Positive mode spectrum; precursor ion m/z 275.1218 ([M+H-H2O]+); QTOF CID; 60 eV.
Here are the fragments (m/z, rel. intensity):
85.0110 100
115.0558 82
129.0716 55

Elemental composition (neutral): C15H20N2O2S. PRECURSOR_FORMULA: C15H19N2OS+. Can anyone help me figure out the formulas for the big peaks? 115.0558 C9H7+, 85.0110 C4H5S+. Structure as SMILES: CC1c2ccccc2CC1NC(=O)NC1CCS(=O)C1. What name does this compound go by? rac-3-[(1R,2S)-1-methyl-2,3-dihydro-1H-inden-2-yl]-1-(1-oxo-1lambda4-thiolan-3-yl)urea.
